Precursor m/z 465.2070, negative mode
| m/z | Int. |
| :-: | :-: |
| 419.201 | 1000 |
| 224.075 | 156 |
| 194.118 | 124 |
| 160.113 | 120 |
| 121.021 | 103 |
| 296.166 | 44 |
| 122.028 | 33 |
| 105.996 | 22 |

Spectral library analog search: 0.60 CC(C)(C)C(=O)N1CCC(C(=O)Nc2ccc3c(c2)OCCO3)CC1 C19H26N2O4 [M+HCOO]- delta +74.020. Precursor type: [M+HCOO]-. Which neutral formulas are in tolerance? C22H29F5O2 (+0.1 ppm), C22H38ClFS2 (+0.1 ppm), C22H32N2O4S (+1.2 ppm), C20H34F2N2OS2 (+1.7 ppm); 111 CHNOPSFCl formulas within 10 ppm. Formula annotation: C22H32N2O4S. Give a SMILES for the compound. CC(C)NS(=O)(=O)Cc1ccc(CNC(=O)C23CC4CC(CC(O)(C4)C2)C3)cc1. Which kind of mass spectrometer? Bruker timsTOF Pro 2. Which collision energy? 40 eV. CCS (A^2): 204.2.
